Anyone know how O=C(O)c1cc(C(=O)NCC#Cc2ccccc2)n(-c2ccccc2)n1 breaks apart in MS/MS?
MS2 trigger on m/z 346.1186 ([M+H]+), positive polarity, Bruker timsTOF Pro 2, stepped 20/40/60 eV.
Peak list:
89.039 -- 4
115.055 -- 7 "C9H7+"
116.050 -- 16
142.054 -- 12 "C9H6N2+"
171.057 -- 21 "C10H7N2O+"
226.062 -- 30 "C12H8N3O2+"
328.109 -- 100 "C20H14N3O2+"
346.119 -- 8 "C20H16N3O3+"
CCS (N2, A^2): 190.7
